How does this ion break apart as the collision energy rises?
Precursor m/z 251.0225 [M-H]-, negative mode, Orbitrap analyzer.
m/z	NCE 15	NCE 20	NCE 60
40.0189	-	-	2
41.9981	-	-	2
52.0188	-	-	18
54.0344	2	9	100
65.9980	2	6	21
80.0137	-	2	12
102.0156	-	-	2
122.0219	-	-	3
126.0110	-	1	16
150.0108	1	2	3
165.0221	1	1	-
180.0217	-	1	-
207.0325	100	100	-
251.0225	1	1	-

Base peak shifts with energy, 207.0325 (C10H8ClN2O-) first, then 54.0344 (C3H4N-) at the top of the ramp.
Formula	C11H9ClN2O3
Smiles	O=C(O)CC1=NN(c2cccc(Cl)c2)C(=O)C1
